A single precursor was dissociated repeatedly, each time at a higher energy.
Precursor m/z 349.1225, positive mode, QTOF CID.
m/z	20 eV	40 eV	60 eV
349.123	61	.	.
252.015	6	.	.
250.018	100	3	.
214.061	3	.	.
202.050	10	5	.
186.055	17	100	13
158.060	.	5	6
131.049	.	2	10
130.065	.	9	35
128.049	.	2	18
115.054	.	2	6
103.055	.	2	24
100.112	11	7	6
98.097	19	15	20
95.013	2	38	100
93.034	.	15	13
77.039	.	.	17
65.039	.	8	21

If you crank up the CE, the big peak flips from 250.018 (C11H8NO4S+) to 95.013 (C5H3O2+).
Question: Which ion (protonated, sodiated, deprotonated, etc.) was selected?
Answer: [M+H]+
Question: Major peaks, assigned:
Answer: 250.018 C11H8NO4S+; 186.055 C11H8NO2+; 100.112 C6H14N+; 98.097 C6H12N+; 95.013 C5H3O2+; 77.039 C6H5+; 65.039 C5H5+
Question: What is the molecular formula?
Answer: C17H20N2O4S
Question: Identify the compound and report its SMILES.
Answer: CC1CCN(S(=O)(=O)c2ccc(NC(=O)c3ccco3)cc2)CC1
